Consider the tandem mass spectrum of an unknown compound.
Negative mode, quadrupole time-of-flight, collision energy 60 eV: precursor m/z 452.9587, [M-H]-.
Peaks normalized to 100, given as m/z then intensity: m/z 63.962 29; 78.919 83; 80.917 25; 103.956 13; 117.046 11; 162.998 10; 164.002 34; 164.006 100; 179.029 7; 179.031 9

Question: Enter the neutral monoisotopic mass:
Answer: 453.9657
Question: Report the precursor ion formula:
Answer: C17H14BrN2O4S2-
Question: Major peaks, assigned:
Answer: 103.956 C2O3S-; 78.919 Br-; 63.962 O2S-
Question: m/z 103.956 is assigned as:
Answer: C2O3S-
Question: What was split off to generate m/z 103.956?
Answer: C15H14BrN2OS
Question: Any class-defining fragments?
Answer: 78.919 = bromide
Question: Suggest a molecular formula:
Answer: C17H15BrN2O4S2
Question: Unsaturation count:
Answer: 11
Question: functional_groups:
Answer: amide; methoxy; benzene ring; thiazole; aryl bromide
Question: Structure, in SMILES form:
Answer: COc1ccc2nc(NC(=O)CS(=O)(=O)Cc3cccc(Br)c3)sc2c1
Question: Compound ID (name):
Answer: 2-[(3-bromophenyl)methanesulfonyl]-N-(6-methoxy-1,3-benzothiazol-2-yl)acetamide
